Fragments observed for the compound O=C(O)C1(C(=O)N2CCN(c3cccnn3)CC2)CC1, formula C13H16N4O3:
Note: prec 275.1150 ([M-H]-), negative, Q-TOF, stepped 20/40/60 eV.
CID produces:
INTENSE (above 30% of base peak): 231.125 [C12H15N4O-], 120.056 [C6H6N3-], 110.061 [C6H8NO-]
MODERATE (5-30%): 163.099 [C8H11N4-], 162.066 [C8H8N3O-], 94.042 [C4H4N3-], 93.046 [C5H5N2-], 83.050 [C5H7O-]
FAINT (below 5%): 275.114 [C13H15N4O3-], 118.041 [C6H4N3-], 84.045 [C4H6NO-]
